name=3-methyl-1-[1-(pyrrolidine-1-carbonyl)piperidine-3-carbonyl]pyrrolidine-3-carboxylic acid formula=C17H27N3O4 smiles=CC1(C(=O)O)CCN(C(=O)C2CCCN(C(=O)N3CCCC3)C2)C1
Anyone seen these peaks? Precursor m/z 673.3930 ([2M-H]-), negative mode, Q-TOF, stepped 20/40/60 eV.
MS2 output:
mz|Relative intensity|Annotation
128.072|26|C6H10NO2-
224.141|21|C11H18N3O2-
292.203|119|C16H26N3O2-
336.193|999|C17H26N3O4-
Collision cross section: 255.1
